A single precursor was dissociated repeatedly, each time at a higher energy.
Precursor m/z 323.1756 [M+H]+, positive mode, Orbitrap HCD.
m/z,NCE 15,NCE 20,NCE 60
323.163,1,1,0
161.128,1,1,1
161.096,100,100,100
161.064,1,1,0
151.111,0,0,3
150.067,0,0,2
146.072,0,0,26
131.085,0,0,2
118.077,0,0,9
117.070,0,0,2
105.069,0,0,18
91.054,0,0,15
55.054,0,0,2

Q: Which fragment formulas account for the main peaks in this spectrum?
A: 161.096 C11H13O+, 146.072 C10H10O+
Q: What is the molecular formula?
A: C20H22N2O2
Q: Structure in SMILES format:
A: Cc1c(C)c(C)n(C(=O)c2ccc(C(C)(C)C)cc2)c(=O)c1C#N
